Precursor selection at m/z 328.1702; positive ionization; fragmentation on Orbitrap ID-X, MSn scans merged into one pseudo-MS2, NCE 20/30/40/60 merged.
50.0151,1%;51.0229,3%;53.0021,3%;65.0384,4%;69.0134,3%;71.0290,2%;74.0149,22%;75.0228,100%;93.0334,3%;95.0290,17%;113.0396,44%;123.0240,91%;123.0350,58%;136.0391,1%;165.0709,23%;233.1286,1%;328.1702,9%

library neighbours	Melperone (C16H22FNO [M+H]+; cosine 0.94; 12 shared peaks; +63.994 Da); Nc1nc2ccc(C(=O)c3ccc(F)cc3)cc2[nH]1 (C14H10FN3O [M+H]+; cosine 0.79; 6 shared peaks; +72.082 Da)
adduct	[M+H]+
neutral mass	327.1635
formula	C20H22FNO2
fragments	165.0709 C10H10FO+; 123.0240 C7H4FO+; 75.0228 C6H3+
smiles	c1cccc(C2CN(CCCC(=O)c3ccc(F)cc3)CCO2)c1
